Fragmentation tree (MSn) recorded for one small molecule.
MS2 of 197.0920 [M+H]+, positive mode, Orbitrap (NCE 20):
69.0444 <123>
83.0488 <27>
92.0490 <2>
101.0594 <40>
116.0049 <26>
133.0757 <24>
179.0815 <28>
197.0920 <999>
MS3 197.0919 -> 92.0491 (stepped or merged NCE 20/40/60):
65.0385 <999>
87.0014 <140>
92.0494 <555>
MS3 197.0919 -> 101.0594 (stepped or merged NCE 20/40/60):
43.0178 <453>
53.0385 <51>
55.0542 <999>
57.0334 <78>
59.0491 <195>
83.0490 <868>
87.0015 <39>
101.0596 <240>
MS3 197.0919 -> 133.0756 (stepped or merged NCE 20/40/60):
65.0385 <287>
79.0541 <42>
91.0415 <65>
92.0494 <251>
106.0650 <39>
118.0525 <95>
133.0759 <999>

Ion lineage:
C9H13N2O3+ -(C3H7NO3)-> C6H6N+
C9H13N2O3+ -(C4H4N2O)-> C5H9O2+
C9H13N2O3+ -(CH4O3)-> C8H9N2+
1. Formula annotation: C9H12N2O3
2. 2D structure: O=C(O)C1CCC(Cn2ccnc2)O1
